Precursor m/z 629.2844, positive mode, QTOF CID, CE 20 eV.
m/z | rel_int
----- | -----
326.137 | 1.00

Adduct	[2M+Na]+
Neutral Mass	303.1471
Formula	C17H21NO4
Fragments	326.137 C17H21NNaO4+
